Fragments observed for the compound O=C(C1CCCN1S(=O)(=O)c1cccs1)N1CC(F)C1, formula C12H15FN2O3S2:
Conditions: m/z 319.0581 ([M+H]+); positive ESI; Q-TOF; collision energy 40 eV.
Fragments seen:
Intense, over 30%: 146.9574 [C4H3O2S2+]. Moderate, 5 to 30%: 98.9904,216.0153. Faint, up to 5%: 82.9956,138.0026.
CCS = 164.3
